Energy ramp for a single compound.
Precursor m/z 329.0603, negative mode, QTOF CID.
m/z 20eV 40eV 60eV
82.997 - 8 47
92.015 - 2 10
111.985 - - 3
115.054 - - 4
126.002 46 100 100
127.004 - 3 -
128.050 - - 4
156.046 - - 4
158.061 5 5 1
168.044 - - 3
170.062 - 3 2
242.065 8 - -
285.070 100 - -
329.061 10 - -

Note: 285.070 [C15H13N2O2S-] is the top peak at low CE, replaced by 126.002 [C5H4NOS-] once the energy is high.
adduct: [M-H]-
fragments: 285.070 C15H13N2O2S-; 126.002 C5H4NOS-; 82.997 C4H3S-
formula: C16H14N2O4S
name: 2-(5-carbamoylthiophene-2-carbonyl)-1,2,3,4-tetrahydroisoquinoline-3-carboxylic acid
smiles: NC(=O)c1ccc(C(=O)N2Cc3ccccc3CC2C(=O)O)s1
